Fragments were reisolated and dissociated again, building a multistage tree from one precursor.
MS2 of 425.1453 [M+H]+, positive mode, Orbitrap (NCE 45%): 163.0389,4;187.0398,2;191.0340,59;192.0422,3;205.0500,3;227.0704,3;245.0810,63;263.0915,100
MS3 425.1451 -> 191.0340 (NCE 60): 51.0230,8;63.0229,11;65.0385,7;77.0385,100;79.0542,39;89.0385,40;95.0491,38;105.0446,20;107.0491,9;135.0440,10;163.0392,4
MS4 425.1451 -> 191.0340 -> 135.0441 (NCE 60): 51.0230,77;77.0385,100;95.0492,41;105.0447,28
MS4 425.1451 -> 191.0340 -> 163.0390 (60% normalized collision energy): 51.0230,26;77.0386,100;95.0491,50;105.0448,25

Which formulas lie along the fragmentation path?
C20H25O10+ -(C10H18O6)-> C10H7O4+ -(C2O2)-> C8H7O2+
C20H25O10+ -(C10H18O6)-> C10H7O4+ -(CO)-> C9H7O3+
Formula	C20H24O10
Class	Phenylpropanoids and polyketides > Coumarins and derivatives > Coumarin glycosides
Smiles	CC(C)(O)C1Cc2cc3ccc(=O)oc3c(OC3OC(CO)C(O)C(O)C3O)c2O1
Name	Rutarin
